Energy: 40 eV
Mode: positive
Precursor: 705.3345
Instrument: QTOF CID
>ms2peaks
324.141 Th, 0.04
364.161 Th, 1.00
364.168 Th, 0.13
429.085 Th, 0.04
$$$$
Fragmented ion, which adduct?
[2M+Na]+
Exact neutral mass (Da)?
341.1715
Molecular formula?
C17H22F3N3O
Compute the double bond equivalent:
7
